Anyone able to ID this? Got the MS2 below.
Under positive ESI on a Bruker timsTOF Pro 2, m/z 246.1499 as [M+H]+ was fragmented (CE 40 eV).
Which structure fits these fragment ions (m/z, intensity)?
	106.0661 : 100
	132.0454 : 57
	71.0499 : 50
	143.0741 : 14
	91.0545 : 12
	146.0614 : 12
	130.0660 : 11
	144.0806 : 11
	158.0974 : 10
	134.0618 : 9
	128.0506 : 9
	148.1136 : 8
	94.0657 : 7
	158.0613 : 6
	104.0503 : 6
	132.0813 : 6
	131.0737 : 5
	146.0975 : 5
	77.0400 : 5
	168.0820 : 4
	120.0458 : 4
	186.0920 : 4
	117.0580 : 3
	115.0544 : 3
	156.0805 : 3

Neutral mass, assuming [M+H]+: 246.1499 - 1.0073 = 245.1426 Da.
10 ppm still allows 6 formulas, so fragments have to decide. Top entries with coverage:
C8H19N7S +1.5 ppm, 37%
C15H19NO2 +4.3 ppm, 99%
C10H20ClN5 +7.8 ppm, 26%
C8H19N7S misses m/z 71.0499; C15H19NO2 gets it as C4H7O+.
The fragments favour C15H19NO2 (+4.3 ppm; RDBE 7).
Interpreting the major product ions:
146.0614 C9H8NO+, loss of C6H12O
143.0741 C10H9N+, loss of C5H11O2
132.0454 C8H6NO+, loss of C7H14O
130.0660 C9H8N+, loss of C6H12O2
106.0661 C7H8N+, loss of C8H12O2
91.0545 C7H7+, loss of C8H13NO2; benzyl/tropylium
71.0499 C4H7O+, loss of C11H13NO
Parts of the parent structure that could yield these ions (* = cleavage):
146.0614 *CCc1ccccc1NC(*)=O
132.0454 *Cc1ccccc1NC(*)=O
106.0661 *Cc1ccccc1N*
91.0545 *Cc1ccccc1*
Note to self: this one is C1CCOC1C(=O)Nc1ccccc1CCC=C, C15H19NO2.
